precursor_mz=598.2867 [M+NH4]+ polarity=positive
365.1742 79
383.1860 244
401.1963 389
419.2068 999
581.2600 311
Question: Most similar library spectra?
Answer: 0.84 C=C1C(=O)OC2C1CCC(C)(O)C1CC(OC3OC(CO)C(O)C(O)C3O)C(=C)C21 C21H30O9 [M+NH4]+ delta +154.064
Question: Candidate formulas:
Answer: C29H40O12 (+1.5 ppm), C32H38FN2O5P (+4.5 ppm), C20H43ClF2N8O3S2 (-4.7 ppm); 251 CHNOPSFCl formulas within 5 ppm
Question: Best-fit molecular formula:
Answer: C29H40O12
Question: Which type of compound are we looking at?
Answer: Steroids and steroid derivatives / Steroidal glycosides
Question: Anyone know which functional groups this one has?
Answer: alcohol; glycoside; epoxide; steroid-type tetracycle
Question: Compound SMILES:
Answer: CC12CCC3C(CCC4(OC5OC(CO)C(O)C(O)C5O)C5OC5CCC34O)C1(O)CC(O)C2c1ccc(=O)oc1
Question: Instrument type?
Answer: Orbitrap ID-X
Question: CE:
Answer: NCE 15%
